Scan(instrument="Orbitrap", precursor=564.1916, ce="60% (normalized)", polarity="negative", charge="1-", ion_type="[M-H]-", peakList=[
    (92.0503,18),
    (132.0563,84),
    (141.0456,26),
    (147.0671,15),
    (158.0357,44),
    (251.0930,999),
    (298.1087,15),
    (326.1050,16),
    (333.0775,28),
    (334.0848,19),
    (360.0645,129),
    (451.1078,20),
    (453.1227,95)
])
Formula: C31H28ClN7O2
Name: THZ1
Smiles: C(=O)(Nc1cccc(Nc2ncc(Cl)c(-c3c[nH]c4ccccc34)n2)c1)c1ccc(NC(=O)C=CCN(C)C)cc1
